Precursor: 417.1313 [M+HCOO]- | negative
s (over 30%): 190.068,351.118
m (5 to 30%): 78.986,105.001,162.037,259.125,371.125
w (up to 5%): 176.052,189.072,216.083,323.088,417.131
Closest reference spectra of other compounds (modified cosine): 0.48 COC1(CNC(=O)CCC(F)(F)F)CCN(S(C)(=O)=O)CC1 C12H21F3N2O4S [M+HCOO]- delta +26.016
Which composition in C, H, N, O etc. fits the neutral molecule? C17H22F2N2O3S
Substructures: amide; sulfone; tertiary amine; benzene ring; aryl fluoride
Resolved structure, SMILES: O=C(NCCN1CCS(=O)(=O)CC1)C1(c2ccc(F)cc2F)CCC1
Instrument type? Bruker timsTOF Pro 2
Collision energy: stepped 20/40/60 eV
CCS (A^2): 186.6
